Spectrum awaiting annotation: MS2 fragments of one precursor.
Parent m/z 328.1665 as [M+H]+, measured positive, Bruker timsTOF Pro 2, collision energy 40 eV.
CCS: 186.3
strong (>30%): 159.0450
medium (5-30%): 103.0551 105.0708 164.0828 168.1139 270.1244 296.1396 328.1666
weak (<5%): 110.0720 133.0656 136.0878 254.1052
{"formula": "C18H21N3O3", "smiles": "COCCn1nc(C)c(NC(=O)c2oc3ccccc3c2C)c1C", "name": "N-[1-(2-methoxyethyl)-3,5-dimethyl-1H-pyrazol-4-yl]-3-methyl-1-benzofuran-2-carboxamide"}
